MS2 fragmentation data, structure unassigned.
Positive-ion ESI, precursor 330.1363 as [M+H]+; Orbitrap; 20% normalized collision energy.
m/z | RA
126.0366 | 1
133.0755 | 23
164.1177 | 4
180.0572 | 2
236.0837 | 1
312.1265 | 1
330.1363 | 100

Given [M+H]+, one obtains M = 330.1363 - 1.0073 = 329.1290 Da.
formula_candidates=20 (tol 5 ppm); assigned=C18H20ClN3O; error=-1.4 ppm; rdbe=10
Major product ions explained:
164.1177 C9H14N3+, loss of C9H7ClO
133.0755 C8H9N2+, loss of C10H12ClNO
Structural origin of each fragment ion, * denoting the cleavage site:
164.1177 *N(C)C1CN(c2ccccn2)C1
133.0755 *C1CN(c2ccccn2)C1
Confirmed: CN(C(=O)CCc1cccc(Cl)c1)C1CN(c2ccccn2)C1 (C18H20ClN3O).
